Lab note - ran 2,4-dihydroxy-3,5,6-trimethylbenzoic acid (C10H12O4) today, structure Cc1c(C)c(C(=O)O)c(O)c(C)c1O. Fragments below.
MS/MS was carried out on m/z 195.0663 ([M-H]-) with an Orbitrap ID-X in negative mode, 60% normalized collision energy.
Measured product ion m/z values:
strong (>30%): 55.0186
medium (5-30%): 109.0656 [C7H9O-] 149.0605 [C9H9O2-]
weak (<5%): 41.0030 81.0342 95.0500 136.0527 [C8H8O2-] 151.0762 [C9H11O2-]
